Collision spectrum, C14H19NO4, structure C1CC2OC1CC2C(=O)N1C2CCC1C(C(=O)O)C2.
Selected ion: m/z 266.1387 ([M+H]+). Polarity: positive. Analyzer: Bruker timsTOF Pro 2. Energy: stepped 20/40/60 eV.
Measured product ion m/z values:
> 30 %: 124.077 [C7H10NO+] / 142.087 [C7H12NO2+] / 266.139 [C14H20NO4+]. 5–30 %: 77.039 [C6H5+] / 79.055 [C6H7+] / 80.050 [C5H6N+] / 81.034 [C5H5O+] / 97.066 [C6H9O+].
Collision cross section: 156.1
